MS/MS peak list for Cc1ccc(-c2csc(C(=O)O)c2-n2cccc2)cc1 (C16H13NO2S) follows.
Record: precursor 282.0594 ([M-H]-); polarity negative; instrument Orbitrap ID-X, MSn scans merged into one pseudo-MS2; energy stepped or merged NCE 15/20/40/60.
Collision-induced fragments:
large, over 30%: 236.053,238.069 | medium, 5 to 30%: 204.081,235.045 | small, up to 5%: 147.027,206.097,234.038
